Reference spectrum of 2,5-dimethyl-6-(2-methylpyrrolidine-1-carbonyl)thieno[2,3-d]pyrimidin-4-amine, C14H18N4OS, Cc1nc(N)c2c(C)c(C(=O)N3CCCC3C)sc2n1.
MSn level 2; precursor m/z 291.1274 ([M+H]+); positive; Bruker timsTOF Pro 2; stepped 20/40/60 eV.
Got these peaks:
Dominant [30-100%] | 291.1284,206.0389
Intermediate [5-30%] | 178.0444,137.0180
Minor [0-5%] | 274.1016,165.0125,163.0339,110.0065
